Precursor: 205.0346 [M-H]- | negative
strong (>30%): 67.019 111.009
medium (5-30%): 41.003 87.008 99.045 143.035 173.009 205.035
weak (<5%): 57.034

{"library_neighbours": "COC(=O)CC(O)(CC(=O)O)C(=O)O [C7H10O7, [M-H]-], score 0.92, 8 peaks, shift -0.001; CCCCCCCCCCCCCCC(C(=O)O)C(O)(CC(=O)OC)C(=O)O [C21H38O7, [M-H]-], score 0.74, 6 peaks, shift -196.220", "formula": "C7H10O7", "fragments": "111.009 C5H3O3-, 87.008 C3H3O3-, 67.019 C4H3O-", "np_class": "Fatty acids / Fatty Acids and Conjugates / Hydroxy fatty acids", "groups": "carboxylic acid; ester; alcohol; methoxy", "name": "3-Hydroxy-3-(methoxycarbonyl)pentanedioic acid", "smiles": "COC(=O)C(O)(CC(=O)O)CC(=O)O", "reported_from": "Citrus trifoliata", "instrument": "Orbitrap ID-X, MSn scans merged into one pseudo-MS2", "collision_energy": "stepped or merged NCE 15/20/40/60"}
